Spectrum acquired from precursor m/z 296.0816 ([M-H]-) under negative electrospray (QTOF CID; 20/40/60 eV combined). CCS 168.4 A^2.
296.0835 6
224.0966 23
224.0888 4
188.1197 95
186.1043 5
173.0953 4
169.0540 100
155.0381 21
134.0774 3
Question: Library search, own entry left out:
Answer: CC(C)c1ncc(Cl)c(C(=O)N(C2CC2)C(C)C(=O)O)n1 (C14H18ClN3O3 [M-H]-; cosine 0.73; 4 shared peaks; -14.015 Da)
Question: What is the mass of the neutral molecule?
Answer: 297.0880
Question: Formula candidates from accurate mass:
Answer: C10H17ClFN3O4 (-1.0 ppm), C13H16ClN3O3 (+2.9 ppm), C9H20N3O4PS (-7.9 ppm); 37 CHNOPSFCl formulas within 10 ppm
Question: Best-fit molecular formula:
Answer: C13H16ClN3O3
Question: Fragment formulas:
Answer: 224.0966 C11H15ClN3-; 188.1197 C11H14N3-; 186.1043 C11H12N3-; 155.0381 C7H8ClN2-
Question: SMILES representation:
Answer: CC(C)c1ncc(Cl)c(C(=O)N(CC(=O)O)C2CC2)n1
